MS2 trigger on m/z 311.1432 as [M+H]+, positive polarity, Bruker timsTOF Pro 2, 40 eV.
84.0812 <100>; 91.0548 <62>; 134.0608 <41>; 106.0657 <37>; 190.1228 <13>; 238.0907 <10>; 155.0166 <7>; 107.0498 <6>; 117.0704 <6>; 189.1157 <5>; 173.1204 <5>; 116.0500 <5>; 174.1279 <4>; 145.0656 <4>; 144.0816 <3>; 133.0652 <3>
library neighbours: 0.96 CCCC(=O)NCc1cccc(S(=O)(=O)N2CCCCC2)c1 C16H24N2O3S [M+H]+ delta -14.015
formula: C15H22N2O3S
fragments: 238.0907 C12H16NO2S+; 134.0608 C8H8NO+; 106.0657 C7H8N+; 91.0548 C7H7+; 84.0812 C5H10N+
diagnostic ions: 91.0548 = benzyl/tropylium; 84.0812 = tetrahydropyridinium (piperidine type)
groups: amide; sulfonamide; benzene ring; piperidine
smiles: c1(CNC(=O)CC)cccc(S(=O)(=O)N2CCCCC2)c1
name: N-{[3-(piperidine-1-sulfonyl)phenyl]methyl}propanamide
